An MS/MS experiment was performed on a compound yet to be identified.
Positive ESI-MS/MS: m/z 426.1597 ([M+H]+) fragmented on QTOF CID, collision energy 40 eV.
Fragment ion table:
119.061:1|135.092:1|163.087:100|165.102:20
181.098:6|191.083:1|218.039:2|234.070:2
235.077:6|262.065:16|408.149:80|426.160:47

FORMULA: C21H23N5O3S
GROUPS: amide; benzene ring; pyridine; morpholine; thiazole
SMILES: O=C(Nc1ccc2nc(N3CCOCC3)sc2c1)c1cc(N2CCOCC2)ccn1
